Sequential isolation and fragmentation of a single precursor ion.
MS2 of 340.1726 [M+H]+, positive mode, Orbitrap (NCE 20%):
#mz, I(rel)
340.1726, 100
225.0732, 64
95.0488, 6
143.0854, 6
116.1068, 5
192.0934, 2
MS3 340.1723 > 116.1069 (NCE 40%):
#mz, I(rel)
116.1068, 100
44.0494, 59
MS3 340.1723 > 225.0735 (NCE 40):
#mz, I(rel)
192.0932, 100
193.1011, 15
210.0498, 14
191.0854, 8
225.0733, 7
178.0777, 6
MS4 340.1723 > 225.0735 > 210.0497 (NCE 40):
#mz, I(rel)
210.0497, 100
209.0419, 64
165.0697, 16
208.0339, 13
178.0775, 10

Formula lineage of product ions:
C21H26NOS+ -(C15H12S)-> C6H14NO+
C21H26NOS+ -(C6H13NO)-> C15H13S+ -(CH3)-> C14H10S+
FORMULA	C21H25NOS
SMILES	C1(OC2c3ccccc3CSc3ccc(C)cc32)CCN(C)CC1
NAME	2-methyl-6,11-dihydrodibenzo[b,e]thiepin-11-yl 1-methyl-4-piperidinyl ether
